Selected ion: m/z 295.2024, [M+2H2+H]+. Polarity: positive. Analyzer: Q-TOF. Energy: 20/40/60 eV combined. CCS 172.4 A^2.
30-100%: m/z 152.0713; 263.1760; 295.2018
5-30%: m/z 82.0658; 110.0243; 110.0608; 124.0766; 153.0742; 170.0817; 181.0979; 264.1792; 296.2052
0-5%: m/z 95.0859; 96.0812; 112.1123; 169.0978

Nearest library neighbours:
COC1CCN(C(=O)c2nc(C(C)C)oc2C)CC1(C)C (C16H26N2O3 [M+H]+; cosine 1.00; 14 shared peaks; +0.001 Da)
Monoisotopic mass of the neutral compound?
290.1630
Which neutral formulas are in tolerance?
C16H22N2O3 (+2.7 ppm), C10H23N6O2P (+6.2 ppm), C16H25ClF2 (+8.7 ppm), C13H26N2O3S (-8.9 ppm); 15 CHNOPSFCl formulas within 10 ppm
Which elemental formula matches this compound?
C16H22N2O3
Proposed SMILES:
C(C(=O)N1CC(C)C(C(N)=O)C1)c1cccc(COC)c1
